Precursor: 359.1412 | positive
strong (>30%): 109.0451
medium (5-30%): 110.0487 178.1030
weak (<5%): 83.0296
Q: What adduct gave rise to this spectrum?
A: [M+H]+
Q: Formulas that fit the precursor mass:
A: C11H18N8O6 (-2.8 ppm), C19H19FN2O4 (+2.9 ppm), C16H24Cl2N4O (+3.4 ppm), C10H24FN6O3PS (-3.6 ppm), C16H19N6O2P (+9.0 ppm); 93 CHNOPSFCl formulas within 10 ppm
Q: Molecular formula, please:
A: C19H19FN2O4
Q: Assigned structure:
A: c1cc(CN2CCCC2C(=O)Nc2ccc(O)c(C(=O)O)c2)ccc1F
Q: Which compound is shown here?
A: 5-{1-[(4-fluorophenyl)methyl]pyrrolidine-2-amido}-2-hydroxybenzoic acid
Q: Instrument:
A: Bruker timsTOF Pro 2
Q: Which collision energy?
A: 40 eV
Q: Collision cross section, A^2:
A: 182.3
